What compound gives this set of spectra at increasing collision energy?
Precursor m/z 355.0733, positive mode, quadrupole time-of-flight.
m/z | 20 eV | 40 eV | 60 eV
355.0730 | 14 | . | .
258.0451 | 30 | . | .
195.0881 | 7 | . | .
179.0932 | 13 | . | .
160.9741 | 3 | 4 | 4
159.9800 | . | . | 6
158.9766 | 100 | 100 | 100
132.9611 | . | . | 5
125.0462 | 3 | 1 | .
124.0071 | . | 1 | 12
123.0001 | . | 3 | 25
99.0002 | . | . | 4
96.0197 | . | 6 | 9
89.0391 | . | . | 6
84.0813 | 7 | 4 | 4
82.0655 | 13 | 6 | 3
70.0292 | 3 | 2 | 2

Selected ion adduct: [M+H]+
Which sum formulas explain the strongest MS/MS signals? 258.0451 C12H14Cl2NO+; 179.0932 C8H11N4O+; 158.9766 C7H5Cl2+; 123.0001 C7H4Cl+; 82.0655 C5H8N+
Determine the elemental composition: C15H16Cl2N4O2
Structure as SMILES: O=C(c1c[nH]nn1)N1CCC(OCc2ccc(Cl)c(Cl)c2)CC1
